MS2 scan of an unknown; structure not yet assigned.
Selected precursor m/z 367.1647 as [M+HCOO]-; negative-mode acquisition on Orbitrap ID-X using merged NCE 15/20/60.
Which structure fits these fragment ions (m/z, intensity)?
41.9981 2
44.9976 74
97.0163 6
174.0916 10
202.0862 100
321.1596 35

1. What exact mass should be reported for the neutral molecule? 322.1681
2. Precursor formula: C21H23N2O4-
3. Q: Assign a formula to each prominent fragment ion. 321.1596 C20H21N2O2-, 202.0862 C12H12NO2-, 174.0916 C11H12NO-, 97.0163 C4H3NO2-
4. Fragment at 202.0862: C12H12NO2-
5. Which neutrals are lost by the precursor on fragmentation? CH2O2 (formic acid from the adduct) to 321.1596
6. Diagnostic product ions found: 41.9981 = cyanate
7. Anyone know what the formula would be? C20H22N2O2
8. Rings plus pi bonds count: 11
9. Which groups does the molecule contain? amide; lactam; benzene ring
10. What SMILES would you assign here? Cc1ccc(N2CC(C(=O)NC(C)c3ccccc3)CC2=O)cc1
